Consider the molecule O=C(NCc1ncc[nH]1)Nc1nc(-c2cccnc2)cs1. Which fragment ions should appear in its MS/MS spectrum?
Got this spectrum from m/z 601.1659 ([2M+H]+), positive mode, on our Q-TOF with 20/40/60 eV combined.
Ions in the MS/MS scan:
mz <- c(81.0454, 98.0718, 124.0506, 178.0434, 204.0236, 204.0599, 301.0863)
intensity <- c(10, 30, 23, 60, 45, 3, 100)
Collision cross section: 216.0
